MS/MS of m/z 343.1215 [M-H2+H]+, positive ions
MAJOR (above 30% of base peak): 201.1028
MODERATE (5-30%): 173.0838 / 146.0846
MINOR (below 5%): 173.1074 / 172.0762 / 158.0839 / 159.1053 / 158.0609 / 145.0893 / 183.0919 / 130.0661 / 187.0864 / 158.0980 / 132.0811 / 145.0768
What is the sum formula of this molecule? C19H21ClN2O2
Which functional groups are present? amide; secondary amine; benzene ring; aryl chloride
SMILES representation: Cc1cc(OC(C)C(=O)Nc2cccc3c2CNCC3)ccc1Cl
Putative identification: 2-(4-chloro-3-methylphenoxy)-N-(1,2,3,4-tetrahydroisoquinolin-8-yl)propanamide
Which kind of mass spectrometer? Bruker timsTOF Pro 2
Which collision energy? 40 eV
CCS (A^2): 185.3
